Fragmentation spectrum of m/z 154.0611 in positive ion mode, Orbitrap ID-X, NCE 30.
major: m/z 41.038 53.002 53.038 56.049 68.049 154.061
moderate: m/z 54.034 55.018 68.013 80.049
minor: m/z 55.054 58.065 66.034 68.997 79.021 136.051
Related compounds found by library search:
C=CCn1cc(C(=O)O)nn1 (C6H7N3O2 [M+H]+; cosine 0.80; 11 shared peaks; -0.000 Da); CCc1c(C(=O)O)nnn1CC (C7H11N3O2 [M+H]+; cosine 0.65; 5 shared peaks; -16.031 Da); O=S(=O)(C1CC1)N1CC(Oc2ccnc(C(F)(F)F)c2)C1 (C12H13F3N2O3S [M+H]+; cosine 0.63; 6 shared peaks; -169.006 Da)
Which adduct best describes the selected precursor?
[M+H]+
Candidate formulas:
C6H7N3O2 (0.0 ppm)
Top-ranked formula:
C6H7N3O2
Assign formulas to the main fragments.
41.038 C3H5+
Structure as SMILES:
O=C(O)c1cn(C2CC2)nn1
Name:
1-Cyclopropyl-1H-1,2,3-triazole-4-carboxylic acid
